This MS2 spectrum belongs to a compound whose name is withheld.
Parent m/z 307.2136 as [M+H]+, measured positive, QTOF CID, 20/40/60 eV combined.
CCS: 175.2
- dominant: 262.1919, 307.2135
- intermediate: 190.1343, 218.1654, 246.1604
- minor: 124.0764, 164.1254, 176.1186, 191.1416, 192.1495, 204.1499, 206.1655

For [M+H]+ the neutral molecule weighs 307.2136 - 1.0073 = 306.2063.
At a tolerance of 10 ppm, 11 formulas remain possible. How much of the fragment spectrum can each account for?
C16H26N4O2 +2.4 ppm, 100%
C14H31N2O3P -3.0 ppm, 93%
C15H31ClN2O2 -3.5 ppm, 93%
C9H23FN10O +7.5 ppm, 100%
Parsimony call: C16H26N4O2 (+2.4 ppm, RDBE 6) beats C9H23FN10O, which covers the fragments equally but needs more heteroatom kinds.
Fragment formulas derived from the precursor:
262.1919 C15H24N3O+, loss of formamide (or NH3 + CO) (CH3NO)
246.1604 C14H20N3O+, loss of C2H7NO
218.1654 C13H20N3+, loss of C3H7NO2
206.1655 C12H20N3+, loss of C4H7NO2
190.1343 C11H16N3+, loss of C5H11NO2
Final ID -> CC(C)c1cc(N2CCCC(O)(C(N)=O)C2)nc(C(C)C)n1 | C16H26N4O2
The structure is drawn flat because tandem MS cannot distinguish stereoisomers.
